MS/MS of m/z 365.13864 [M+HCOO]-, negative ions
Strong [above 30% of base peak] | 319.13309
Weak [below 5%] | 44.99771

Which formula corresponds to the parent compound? C16H21ClN4O. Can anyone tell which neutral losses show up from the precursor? CH2O2 (formic acid from the adduct) to 319.13309. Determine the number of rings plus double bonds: 8. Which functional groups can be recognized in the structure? tertiary amine, benzene ring, morpholine, pyrimidine, aryl chloride. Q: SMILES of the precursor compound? Clc1ccc2c(NCCCCN3CCOCC3)ncnc2c1. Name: 7-chloro-N-(4-morpholin-4-ylbutyl)quinazolin-4-amine. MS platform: Orbitrap ID-X. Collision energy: 20% (normalized).
